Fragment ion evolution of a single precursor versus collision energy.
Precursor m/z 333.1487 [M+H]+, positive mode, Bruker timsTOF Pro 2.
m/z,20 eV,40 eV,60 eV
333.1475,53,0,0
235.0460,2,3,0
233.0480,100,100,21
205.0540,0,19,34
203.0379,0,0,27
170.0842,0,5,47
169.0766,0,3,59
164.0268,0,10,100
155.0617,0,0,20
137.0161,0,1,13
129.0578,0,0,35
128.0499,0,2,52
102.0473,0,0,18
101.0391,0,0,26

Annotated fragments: 233.0480 C12H10ClN2O+; 205.0540 C11H10ClN2+; 203.0379 C11H8ClN2+; 170.0842 C11H10N2+; 169.0766 C11H9N2+; 129.0578 C9H7N+; 128.0499 C9H6N+
Give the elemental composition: C17H21ClN4O
Name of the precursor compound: 1-{1-[4-(4-chloro-3,5-dimethyl-1H-pyrazol-1-yl)benzoyl]pyrrolidin-3-yl}methanamine
Compound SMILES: Cc1nn(-c2ccc(C(=O)N3CCC(CN)C3)cc2)c(C)c1Cl
